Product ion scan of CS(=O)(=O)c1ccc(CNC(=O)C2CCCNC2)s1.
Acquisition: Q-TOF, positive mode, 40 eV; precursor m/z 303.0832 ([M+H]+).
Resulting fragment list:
strong (>30%): 84.081 [C5H10N+] 113.006
medium (5-30%): 174.989 [C6H7O2S2+] 112.076 [C6H10NO+]
weak (<5%): 85.011 [C4H5S+] 274.059 [C11H16NO3S2+] 194.064 [C10H12NOS+]
Ion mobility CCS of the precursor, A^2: 167.3
